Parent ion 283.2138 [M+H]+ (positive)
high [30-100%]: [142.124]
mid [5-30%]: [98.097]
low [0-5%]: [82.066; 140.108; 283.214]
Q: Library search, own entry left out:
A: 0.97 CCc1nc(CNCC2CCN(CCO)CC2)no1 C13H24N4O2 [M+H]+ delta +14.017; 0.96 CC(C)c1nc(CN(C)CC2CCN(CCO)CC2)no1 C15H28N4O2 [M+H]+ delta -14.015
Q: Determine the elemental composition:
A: C14H26N4O2
Q: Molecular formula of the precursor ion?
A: C14H27N4O2+
Q: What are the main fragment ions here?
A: 142.124 C8H16NO+; 140.108 C8H14NO+; 98.097 C6H12N+
Q: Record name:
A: 2-[4-({[(5-ethyl-1,2,4-oxadiazol-3-yl)methyl](methyl)amino}methyl)piperidin-1-yl]ethan-1-ol
Q: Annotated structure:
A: CCc1nc(CN(C)CC2CCN(CCO)CC2)no1
Q: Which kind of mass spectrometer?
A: Bruker timsTOF Pro 2
Q: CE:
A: stepped 20/40/60 eV
